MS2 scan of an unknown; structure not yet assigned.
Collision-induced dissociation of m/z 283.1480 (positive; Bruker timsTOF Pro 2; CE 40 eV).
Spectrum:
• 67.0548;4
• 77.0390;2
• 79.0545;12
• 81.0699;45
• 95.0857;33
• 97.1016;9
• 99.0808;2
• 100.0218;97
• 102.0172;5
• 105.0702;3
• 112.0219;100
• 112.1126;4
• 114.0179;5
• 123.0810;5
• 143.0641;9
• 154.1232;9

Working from [M+H]+: M = 283.1480 - 1.0073 = 282.1407 Da.
Q: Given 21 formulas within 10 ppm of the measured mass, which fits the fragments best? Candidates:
C14H22N2O2S +1.9 ppm, 97%
C11H23FN2O3S -2.2 ppm, 62%
C7H19FN8OS +7.3 ppm, 94%
Fragment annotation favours C14H22N2O2S, with a +1.9 ppm error and RDBE of 5.
Main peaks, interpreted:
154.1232 C9H16NO+, loss of C5H7NOS
143.0641 C6H11N2S+, loss of C8H12O2
112.0219 C5H6NS+, loss of C9H17NO2
100.0218 C4H6NS+, loss of C10H17NO2
95.0857 C7H11+, loss of C7H12N2O2S
81.0699 C6H9+, loss of C8H14N2O2S
79.0545 C6H7+, loss of C8H16N2O2S
These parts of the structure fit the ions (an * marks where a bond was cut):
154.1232 *C1CCCCC1CC(=O)N(*)C
143.0641 *N(C)CCc1nccs1
112.0219 *CCc1nccs1
100.0218 *Cc1nccs1
The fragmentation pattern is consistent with CN(CCc1nccs1)C(=O)CC1CCCCC1O, formula C14H22N2O2S.
